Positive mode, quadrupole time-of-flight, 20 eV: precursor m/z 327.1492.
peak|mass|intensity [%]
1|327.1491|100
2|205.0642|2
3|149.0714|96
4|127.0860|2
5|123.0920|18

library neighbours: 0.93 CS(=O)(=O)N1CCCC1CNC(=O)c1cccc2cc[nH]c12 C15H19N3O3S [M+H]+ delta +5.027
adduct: [M+H]+
neutral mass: 326.1413
formula: C14H22N4O3S
fragments: 149.0714 C8H9N2O+, 123.0920 C7H11N2+
smiles: CS(=O)(=O)N1CCCC1CNC(=O)c1cnn2c1CCCC2
